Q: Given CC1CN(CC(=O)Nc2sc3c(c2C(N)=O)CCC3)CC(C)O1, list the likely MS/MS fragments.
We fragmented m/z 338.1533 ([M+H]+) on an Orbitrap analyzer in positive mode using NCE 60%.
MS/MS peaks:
productMz:70.0648, i:16 / productMz:71.0726, i:3 / productMz:84.0804, i:3 / productMz:86.0597, i:3 / productMz:86.0961, i:2 / productMz:110.0961, i:12 / productMz:128.1067, i:100 / productMz:178.0320, i:6 / productMz:196.0425, i:4
